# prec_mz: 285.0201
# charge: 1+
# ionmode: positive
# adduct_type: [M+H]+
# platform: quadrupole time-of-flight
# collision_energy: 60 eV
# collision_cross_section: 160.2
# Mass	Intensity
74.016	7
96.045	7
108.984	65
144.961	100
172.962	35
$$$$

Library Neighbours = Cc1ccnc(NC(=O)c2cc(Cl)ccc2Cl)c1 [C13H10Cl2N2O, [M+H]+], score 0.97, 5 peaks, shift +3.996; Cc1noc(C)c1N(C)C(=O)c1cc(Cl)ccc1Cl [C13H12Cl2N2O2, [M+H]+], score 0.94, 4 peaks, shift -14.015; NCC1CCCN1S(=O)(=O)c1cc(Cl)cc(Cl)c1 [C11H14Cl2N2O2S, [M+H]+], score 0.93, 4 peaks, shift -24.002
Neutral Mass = 284.0119
Candidate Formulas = C10H9ClN4O2S (-2.3 ppm), C12H10Cl2N2O2 (+3.1 ppm), C7H9F5O4S (-4.7 ppm), C15H8O4S (-5.3 ppm); 58 CHNOPSFCl formulas within 10 ppm
Formula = C12H10Cl2N2O2
Fragments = 144.961 C6H3Cl2+; 108.984 C6H2Cl+; 96.045 C5H6NO+; 74.016 C6H2+
Groups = amide; benzene ring; aryl chloride
Smiles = Cc1cnc(CNC(=O)c2cc(Cl)ccc2Cl)o1
